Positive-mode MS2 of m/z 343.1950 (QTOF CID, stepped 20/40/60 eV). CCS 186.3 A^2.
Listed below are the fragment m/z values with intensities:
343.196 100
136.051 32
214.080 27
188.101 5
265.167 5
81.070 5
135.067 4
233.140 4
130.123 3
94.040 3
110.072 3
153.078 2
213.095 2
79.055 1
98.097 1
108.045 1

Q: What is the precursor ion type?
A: [M+H]+
Q: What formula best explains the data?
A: C16H24F2N4O2
Q: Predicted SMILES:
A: COC1CCC(NC(=O)c2cnn3c2NC(C)CC3C(F)F)CC1
